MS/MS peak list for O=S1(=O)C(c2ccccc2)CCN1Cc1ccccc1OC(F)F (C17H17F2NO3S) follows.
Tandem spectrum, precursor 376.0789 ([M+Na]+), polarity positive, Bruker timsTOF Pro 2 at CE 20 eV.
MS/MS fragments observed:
185.0452 (4), 188.0480 (2), 208.0550 (75), 289.1070 (7), 356.0771 (18), 376.0799 (100)
